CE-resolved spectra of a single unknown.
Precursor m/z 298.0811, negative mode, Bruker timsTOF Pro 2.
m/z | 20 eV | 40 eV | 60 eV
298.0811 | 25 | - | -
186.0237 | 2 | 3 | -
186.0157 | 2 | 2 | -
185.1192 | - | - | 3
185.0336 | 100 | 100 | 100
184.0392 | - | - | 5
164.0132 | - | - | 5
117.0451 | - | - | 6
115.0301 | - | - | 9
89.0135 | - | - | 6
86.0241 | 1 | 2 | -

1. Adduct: [M-H]-
2. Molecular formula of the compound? C13H12F3N3O2
3. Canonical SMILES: N#Cc1ccc(N2CCOC(C(N)=O)C2)cc1C(F)(F)F
